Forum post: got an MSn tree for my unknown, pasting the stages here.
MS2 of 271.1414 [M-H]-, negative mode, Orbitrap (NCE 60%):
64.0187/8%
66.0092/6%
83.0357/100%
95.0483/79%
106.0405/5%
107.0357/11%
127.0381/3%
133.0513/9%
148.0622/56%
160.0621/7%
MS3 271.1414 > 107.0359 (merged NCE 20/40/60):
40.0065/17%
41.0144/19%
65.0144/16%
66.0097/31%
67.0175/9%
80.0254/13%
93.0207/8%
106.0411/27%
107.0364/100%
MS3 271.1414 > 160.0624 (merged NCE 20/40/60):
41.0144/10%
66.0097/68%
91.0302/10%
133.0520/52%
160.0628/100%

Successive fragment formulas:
C12H15N8- -(C5H9N3)-> C7H6N5-
Formula	C12H16N8
Smiles	Cc1cc(NCCc2nnc(C)n2C)n2ncnc2n1
